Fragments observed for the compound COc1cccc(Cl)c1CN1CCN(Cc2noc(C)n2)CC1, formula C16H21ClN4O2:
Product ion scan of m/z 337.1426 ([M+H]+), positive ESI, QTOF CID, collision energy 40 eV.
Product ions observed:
Mz 125.0160 Int 100 (C7H6Cl+); Mz 155.0266 Int 99 (C8H8ClO+); Mz 127.0315 Int 25 (C7H8Cl+); Mz 91.0549 Int 10 (C7H7+); Mz 89.0395 Int 5 (C7H5+)
Mz 97.0766 Int 5 (C5H9N2+); Mz 153.0223 Int 3; Mz 99.0005 Int 3 (C5H4Cl+); Mz 253.1113 Int 2 (C13H18ClN2O+)
CCS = 177.8
